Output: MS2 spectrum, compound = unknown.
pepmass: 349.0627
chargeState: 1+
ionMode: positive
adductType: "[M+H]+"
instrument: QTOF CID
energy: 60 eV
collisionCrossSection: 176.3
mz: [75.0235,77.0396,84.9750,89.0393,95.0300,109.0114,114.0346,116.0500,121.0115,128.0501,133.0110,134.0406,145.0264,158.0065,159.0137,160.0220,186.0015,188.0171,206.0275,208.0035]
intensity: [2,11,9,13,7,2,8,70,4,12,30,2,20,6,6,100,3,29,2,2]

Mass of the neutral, [M+H]+ basis: 349.0627 - 1.0073 = 348.0554 Da
Elemental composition C17H11F3N2OS (+2.9 ppm, RDBE 12), picked from 133 formulas within 10 ppm.
Major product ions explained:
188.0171 C10H6NOS+, loss of C7H6F3N
160.0220 C9H6NS+, loss of C8H6F3NO
159.0137 C9H5NS+, loss of C8H7F3NO
145.0264 C7H4F3+, loss of C10H8N2OS
Best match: O=C(Nc1ccccc1C(F)(F)F)c1csc(-c2ccccc2)n1 [C17H11F3N2OS]
